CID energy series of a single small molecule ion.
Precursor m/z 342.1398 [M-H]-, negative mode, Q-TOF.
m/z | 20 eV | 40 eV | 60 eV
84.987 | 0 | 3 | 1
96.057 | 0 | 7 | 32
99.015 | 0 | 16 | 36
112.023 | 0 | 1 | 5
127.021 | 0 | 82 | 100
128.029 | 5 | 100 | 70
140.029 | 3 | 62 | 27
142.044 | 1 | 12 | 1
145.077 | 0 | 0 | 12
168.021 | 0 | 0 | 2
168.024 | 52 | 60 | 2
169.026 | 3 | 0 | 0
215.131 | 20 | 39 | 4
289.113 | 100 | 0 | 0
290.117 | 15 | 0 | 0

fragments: 289.113 C14H17N4OS-; 168.024 C6H6N3OS-; 142.044 C5H8N3S-; 140.029 C5H6N3S-; 128.029 C4H6N3S-; 96.057 C4H6N3-
formula: C17H21N5OS
smiles: CCc1nnc(SCC(=O)N(CCC#N)c2ccc(C)c(C)c2)[nH]1
name: N-(2-cyanoethyl)-N-(3,4-dimethylphenyl)-2-[(5-ethyl-4H-1,2,4-triazol-3-yl)sulfanyl]acetamide
